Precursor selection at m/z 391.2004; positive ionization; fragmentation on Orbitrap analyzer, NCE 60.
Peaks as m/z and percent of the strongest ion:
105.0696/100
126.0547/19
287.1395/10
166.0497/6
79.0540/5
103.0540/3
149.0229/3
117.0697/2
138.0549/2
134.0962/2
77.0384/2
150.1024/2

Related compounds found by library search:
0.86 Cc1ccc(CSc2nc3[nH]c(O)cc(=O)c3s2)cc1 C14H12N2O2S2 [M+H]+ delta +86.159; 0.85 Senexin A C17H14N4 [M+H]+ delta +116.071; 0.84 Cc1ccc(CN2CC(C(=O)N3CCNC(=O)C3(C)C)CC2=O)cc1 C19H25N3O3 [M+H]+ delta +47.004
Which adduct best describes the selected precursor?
[M+H]+
Formula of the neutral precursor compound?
C24H26N2O3
Determine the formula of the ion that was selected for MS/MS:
C24H27N2O3+
Fragmentation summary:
287.1395 C16H19N2O3+, 126.0547 C6H8NO2+, 105.0696 C8H9+
Which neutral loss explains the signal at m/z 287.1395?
C8H8
Propose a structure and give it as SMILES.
Cc1ccc(COc2cn(CC(=O)NCCc3ccccc3)c(C)cc2=O)cc1
